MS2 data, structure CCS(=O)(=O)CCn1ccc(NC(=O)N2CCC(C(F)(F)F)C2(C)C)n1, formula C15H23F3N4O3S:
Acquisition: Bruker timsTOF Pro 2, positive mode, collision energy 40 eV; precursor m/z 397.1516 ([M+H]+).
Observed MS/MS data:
{"peaks": [[83.048, 0.023], [84.056, 0.031], [93.001, 0.074], [109.028, 0.030], [109.045, 0.033], [110.036, 0.167], [110.072, 0.020], [111.061, 0.087], [121.032, 0.412], [128.088, 0.954], [131.067, 0.104], [136.051, 0.062], [148.094, 0.421], [152.069, 0.122], [168.100, 0.806], [202.028, 0.021], [204.081, 0.210], [230.060, 1.000], [379.141, 0.027], [397.152, 0.091]]}
